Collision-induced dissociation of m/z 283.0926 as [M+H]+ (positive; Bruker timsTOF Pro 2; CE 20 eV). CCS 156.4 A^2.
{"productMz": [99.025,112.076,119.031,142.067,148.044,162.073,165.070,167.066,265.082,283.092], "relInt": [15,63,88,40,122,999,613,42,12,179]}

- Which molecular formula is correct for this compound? C10H16F2N2O3S
- SMILES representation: CC1C(C(=O)NCCN2CCCS2(=O)=O)C1(F)F
